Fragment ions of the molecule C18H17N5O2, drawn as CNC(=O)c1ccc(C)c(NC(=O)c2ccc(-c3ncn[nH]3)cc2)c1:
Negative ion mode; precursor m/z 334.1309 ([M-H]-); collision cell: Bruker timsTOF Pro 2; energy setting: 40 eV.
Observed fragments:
mz[116.0513]=9 [C8H6N-] mz[132.0455]=33 [C8H6NO-] mz[143.0492]=87 mz[144.0568]=100 [C8H6N3-] mz[163.0865]=4 [C9H11N2O-] mz[169.0516]=7 [C9H5N4-]
mz[189.0674]=35 [C10H9N2O2-] mz[249.1139]=3 [C15H13N4-] mz[277.1091]=18 [C16H13N4O-] mz[306.1330]=4 mz[316.1214]=4 [C18H14N5O-] mz[334.1305]=32 [C18H16N5O2-]
